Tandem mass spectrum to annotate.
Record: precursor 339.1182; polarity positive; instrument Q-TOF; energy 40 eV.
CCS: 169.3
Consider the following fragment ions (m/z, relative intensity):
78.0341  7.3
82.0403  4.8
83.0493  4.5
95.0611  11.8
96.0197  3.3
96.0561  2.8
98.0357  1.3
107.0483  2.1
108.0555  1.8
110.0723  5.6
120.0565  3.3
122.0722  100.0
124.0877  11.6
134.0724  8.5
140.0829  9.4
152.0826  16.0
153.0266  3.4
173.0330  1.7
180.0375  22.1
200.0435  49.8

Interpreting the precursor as [M+H]+ gives M = 339.1182 - 1.0073, i.e. 338.1109 Da.
For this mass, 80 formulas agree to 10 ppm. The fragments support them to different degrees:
C15H18N2O7 -1.4 ppm, 100%
C11H14F4N6O2 -1.5 ppm, 100%
C14H13F3N6O +1.9 ppm, 100%
C12H18N8S2 +4.0 ppm, 100%
Equally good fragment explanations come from C14H13F3N6O and C15H18N2O7. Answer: C14H13F3N6O, with +1.9 ppm error and RDBE 10.
Formulas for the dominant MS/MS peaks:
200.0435 C8H5F3N3+, loss of C6H9N3O
152.0826 C7H10N3O+, loss of C7H4F3N3
140.0829 C6H10N3O+, loss of C8H4F3N3
96.0197 C3H2N3O+, loss of C11H12F3N3
83.0493 C5H7O+, loss of C9H7F3N6
82.0403 C3H4N3+, loss of C11H10F3N3O
78.0341 C5H4N+, loss of C9H10F3N5O
Cleaved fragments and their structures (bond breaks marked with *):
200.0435 *CNc1nc(C(F)(F)F)ccc1C#N
152.0826 *CC1CCOC1c1ncn[nH]1
140.0829 *C1CCOC1c1ncn[nH]1
96.0197 *OC(*)c1ncn[nH]1
Pretty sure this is 2-({[(2S,3S)-2-(1H-1,2,4-triazol-5-yl)oxolan-3-yl]methyl}amino)-6-(trifluoromethyl)pyridine-3-carbonitrile, C14H13F3N6O, SMILES C1(CNc2nc(C(F)(F)F)ccc2C#N)CCOC1c1ncn[nH]1.
